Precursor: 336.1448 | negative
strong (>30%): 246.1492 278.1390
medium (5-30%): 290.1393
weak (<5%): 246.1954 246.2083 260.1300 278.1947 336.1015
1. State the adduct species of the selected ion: [M+HCOO]-
2. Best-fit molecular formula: C16H21NO4
3. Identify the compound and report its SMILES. C1CCCC(OC)C1NC(=O)c1cccc(CC(=O)O)c1
4. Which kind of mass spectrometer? Orbitrap ID-X
5. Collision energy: 20% (normalized)
